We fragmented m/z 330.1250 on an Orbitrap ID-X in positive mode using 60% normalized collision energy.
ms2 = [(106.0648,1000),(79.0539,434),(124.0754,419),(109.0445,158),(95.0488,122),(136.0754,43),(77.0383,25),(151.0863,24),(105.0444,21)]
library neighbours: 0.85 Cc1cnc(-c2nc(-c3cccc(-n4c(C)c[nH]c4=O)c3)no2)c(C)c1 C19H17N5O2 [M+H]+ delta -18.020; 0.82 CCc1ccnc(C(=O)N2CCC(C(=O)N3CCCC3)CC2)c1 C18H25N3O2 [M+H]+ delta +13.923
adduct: [M+H]+
formula: C17H16FN3O3
diagnostic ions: 109.0445 = fluorobenzyl; 77.0383 = phenyl
rdbe: 11
smiles: COc1ccc(C)nc1Cn1c(Cc2ccc(F)cc2)noc1=O
